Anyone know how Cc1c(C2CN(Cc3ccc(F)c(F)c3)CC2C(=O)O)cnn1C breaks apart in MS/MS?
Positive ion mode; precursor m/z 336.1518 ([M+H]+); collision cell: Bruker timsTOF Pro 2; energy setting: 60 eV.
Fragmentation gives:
101.0201   10
107.0296   7
109.0763   3
127.0358   100
Collision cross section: 179.0
